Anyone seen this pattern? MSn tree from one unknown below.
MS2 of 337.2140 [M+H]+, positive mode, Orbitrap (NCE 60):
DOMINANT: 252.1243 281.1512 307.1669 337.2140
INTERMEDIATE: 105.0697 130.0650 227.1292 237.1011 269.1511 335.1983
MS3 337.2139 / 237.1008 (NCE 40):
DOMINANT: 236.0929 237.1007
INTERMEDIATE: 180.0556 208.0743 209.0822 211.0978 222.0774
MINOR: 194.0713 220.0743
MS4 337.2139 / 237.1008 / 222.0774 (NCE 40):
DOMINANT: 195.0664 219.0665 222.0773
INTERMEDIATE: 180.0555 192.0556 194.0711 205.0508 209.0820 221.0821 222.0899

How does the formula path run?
C19H25N6+, minus C6H14N gives C13H11N5+, minus CH3 gives C12H8N5+
Question: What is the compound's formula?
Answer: C19H24N6
Question: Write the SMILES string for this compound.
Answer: Cc1ccc(Nc2nc(N3CCCCC3)nc3c2cnn3C)c(C)c1
